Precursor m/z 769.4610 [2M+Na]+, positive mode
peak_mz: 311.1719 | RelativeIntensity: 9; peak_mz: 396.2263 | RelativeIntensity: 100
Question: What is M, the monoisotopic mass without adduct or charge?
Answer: 373.2365
Question: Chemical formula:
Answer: C21H31N3O3
Question: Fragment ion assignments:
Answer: 396.2263 C21H31N3NaO3+
Question: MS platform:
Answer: Bruker timsTOF Pro 2
Question: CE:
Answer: 60 eV
Question: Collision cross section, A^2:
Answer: 276.9
